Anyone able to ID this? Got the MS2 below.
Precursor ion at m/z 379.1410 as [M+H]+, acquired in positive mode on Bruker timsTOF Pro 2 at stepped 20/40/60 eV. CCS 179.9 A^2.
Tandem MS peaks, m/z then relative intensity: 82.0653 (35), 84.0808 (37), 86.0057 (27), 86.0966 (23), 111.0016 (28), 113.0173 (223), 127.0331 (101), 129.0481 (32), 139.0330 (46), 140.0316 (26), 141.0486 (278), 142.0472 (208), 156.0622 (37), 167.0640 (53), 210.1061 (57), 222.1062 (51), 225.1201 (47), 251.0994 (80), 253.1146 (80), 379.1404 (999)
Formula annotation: C18H20F2N4OS. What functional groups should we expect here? lactam; tertiary amine; aniline nitrogen; benzene ring; thiazole; aryl fluoride. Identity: 1-(2,6-difluorophenyl)-3-[4-(1,3-thiazol-2-yl)-1,4-diazepan-1-yl]pyrrolidin-2-one. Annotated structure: O=C1C(N2CCCN(c3nccs3)CC2)CCN1c1c(F)cccc1F.
